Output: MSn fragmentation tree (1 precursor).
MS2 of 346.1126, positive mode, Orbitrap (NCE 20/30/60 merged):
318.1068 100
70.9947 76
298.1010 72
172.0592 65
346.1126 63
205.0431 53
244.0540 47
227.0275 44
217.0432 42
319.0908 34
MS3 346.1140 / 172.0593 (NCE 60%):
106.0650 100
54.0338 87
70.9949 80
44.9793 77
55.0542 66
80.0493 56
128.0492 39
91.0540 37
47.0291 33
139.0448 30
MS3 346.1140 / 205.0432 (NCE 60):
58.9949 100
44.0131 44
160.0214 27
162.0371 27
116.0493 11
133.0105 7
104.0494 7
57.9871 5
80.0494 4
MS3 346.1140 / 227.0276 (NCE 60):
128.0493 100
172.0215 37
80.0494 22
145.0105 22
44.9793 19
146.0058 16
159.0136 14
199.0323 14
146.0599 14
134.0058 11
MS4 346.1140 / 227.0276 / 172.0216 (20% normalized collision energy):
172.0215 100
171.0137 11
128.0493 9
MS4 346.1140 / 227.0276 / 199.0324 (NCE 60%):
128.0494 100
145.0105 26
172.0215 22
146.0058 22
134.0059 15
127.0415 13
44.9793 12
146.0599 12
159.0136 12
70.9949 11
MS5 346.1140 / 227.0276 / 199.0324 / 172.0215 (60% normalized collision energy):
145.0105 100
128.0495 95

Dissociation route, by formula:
C16H17FN5OS+, minus C6H8FN3 gives C10H9N2OS+
What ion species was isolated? [M+H]+. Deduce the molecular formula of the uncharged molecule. C16H16FN5OS. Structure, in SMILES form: NC(=O)c1cccc(-c2nc(-c3cn(CCCCF)nn3)cs2)c1.
